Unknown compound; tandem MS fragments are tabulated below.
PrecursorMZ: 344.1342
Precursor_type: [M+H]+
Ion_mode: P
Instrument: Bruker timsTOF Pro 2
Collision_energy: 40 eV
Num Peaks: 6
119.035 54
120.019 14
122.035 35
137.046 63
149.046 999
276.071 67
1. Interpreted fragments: 276.071 C9H9F3N5O2+, 149.046 C6H5N4O+, 137.046 C5H5N4O+
2. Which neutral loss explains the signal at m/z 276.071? C5H8
3. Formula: C14H16F3N5O2
4. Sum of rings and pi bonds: 8
5. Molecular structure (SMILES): C(N(C(=O)Cn1[nH]cc2c(=O)ncnc1-2)C1CCCC1)C(F)(F)F
